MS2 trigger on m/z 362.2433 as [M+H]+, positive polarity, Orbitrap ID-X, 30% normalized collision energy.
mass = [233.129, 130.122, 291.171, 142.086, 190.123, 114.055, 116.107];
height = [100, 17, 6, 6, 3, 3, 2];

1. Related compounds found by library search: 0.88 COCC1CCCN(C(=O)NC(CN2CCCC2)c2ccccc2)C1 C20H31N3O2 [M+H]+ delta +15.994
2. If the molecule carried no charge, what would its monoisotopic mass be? 361.2365
3. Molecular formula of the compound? C20H31N3O3
4. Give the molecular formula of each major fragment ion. 291.171 C16H23N2O3+, 233.129 C13H17N2O2+, 190.123 C12H16NO+, 142.086 C7H12NO2+, 130.122 C7H16NO+
5. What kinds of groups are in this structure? alcohol, methoxy, aniline nitrogen, urea, benzene ring, piperidine, pyrrolidine
6. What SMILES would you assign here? C1CN(c2ccccc2OC)CCC1NC(=O)N1CCCC1CC(C)O
